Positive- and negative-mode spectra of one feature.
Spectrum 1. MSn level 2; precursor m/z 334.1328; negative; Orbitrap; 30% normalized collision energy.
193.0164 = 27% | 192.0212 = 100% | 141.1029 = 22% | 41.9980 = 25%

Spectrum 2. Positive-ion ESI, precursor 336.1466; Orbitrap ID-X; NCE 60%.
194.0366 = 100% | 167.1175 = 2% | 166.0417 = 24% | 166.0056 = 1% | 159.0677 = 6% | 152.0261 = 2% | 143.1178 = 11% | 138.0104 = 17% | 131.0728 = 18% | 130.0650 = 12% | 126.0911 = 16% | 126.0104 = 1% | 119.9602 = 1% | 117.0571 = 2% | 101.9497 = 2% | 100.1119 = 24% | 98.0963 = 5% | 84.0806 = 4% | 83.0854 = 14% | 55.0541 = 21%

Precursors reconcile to 335.1401 from 334.1328 as [M-H]-; 335.1393 from 336.1466 as [M+H]+.
1. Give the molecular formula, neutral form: C17H22ClN3O2
2. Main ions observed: from the [M+H]+ precursor, 194.0366 C10H9ClNO+; 166.0417 C9H9ClN+; 131.0728 C9H9N+; 100.1119 C6H14N+; 55.0541 C4H7+
3. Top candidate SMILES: N(C(=O)N1CCCC(C)C1)C1CC(=O)N(c2ccc(Cl)cc2)C1
